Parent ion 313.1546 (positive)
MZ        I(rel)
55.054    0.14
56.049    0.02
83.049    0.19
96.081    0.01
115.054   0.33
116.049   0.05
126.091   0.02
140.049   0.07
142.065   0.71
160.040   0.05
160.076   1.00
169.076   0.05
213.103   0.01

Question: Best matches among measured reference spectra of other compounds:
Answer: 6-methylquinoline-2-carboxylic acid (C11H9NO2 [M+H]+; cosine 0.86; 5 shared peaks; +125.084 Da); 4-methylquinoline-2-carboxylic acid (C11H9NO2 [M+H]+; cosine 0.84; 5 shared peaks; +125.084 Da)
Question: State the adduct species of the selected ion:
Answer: [M+H]+
Question: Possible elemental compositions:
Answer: C18H20N2O3 (-0.2 ppm), C16H22F2N2S (+0.5 ppm), C15H24ClF3O (+1.7 ppm), C12H21N6O2P (+3.1 ppm), C15H21FN2O4 (-3.9 ppm); 18 CHNOPSFCl formulas within 5 ppm
Question: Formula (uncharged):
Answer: C18H20N2O3
Question: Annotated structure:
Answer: C(=O)(c1cc(C)c2ccccc2n1)N1CCOCC12CCOC2
Question: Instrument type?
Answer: Orbitrap ID-X
Question: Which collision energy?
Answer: NCE 60%
